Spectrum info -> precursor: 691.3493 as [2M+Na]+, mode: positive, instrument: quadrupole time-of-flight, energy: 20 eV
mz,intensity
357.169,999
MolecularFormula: C20H22N4O.
